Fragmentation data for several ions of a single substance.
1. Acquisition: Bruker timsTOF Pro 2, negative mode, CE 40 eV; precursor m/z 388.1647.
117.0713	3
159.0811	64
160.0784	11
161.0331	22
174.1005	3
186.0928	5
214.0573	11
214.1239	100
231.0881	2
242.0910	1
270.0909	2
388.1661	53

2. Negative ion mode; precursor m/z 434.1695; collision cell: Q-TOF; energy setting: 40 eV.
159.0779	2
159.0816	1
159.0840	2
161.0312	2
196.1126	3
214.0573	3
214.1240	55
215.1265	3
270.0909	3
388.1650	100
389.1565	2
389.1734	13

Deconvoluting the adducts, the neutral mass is 389.1720 from 388.1647 as [M-H]-, 389.1713 from 434.1695 as [M+HCOO]-.
Formula: C21H22F3N3O
Fragments: from the [M-H]- precursor, 214.1239 C14H16NO-; 186.0928 C12H12NO-; 161.0331 C6H4F3N2-; 160.0784 C10H10NO-; 159.0811 C11H11O-
Smiles: O=C(NC1CCN(c2ccc(C(F)(F)F)cn2)CC1)c1ccc2c(c1)CCC2
Name: N-{1-[5-(trifluoromethyl)pyridin-2-yl]piperidin-4-yl}-2,3-dihydro-1H-indene-5-carboxamide
